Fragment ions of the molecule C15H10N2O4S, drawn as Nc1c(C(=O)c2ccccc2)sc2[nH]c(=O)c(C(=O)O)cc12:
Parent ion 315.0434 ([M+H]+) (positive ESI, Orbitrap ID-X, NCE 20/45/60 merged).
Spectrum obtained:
Moderate (5–30 %)	95.049 107.085 135.080 181.007 190.991 255.023 269.038
Major (> 30 %)	79.021 105.033 162.996 218.986 236.997 240.036 268.031 297.033 315.044
